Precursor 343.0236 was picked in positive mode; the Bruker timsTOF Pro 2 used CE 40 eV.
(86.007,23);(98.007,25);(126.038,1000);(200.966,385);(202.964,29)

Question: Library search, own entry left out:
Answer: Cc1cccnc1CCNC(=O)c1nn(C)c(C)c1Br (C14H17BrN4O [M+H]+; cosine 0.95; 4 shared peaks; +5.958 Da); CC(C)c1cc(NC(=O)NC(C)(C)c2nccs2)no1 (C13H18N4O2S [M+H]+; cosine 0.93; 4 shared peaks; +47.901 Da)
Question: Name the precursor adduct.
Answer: [M+H]+
Question: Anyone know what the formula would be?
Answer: C12H15BrN4OS
Question: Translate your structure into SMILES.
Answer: CCc1n[nH]c(C(=O)NC(C)(C)c2nccs2)c1Br
